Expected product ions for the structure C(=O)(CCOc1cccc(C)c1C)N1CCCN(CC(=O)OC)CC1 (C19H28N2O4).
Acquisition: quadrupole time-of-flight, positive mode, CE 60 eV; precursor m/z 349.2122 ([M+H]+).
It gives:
strong (>30%): 105.0703
medium (5-30%): 70.0656 77.0387 79.0546 102.0551 103.0545 107.0861 113.1078 116.0709 130.0870 135.0809 169.0976
Ion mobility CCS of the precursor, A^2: 174.6
